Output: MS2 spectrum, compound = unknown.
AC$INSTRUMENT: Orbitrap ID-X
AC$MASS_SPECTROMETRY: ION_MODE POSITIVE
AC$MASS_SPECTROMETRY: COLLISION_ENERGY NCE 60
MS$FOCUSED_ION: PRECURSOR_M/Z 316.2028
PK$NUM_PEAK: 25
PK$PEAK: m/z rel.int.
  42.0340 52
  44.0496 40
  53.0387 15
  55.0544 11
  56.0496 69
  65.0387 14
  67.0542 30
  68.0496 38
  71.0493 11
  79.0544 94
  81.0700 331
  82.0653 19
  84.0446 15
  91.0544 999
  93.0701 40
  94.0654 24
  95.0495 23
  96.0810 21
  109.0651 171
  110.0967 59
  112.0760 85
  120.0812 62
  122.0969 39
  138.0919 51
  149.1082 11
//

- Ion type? [M+H]+
- Give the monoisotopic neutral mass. 315.1947
- The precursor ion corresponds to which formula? C18H26N3O2+
- MS2 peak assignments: 109.0651 C7H9O+, 91.0544 C7H7+, 81.0700 C6H9+
- m/z 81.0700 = C6H9+
- Motif-indicating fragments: 91.0544 = benzyl/tropylium
- So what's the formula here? C18H25N3O2
- Functional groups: amide; secondary amine; benzene ring; piperidine
- Deduced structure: CN(Cc1ccccc1)C(=O)CNC(=O)C1CC12CCNCC2
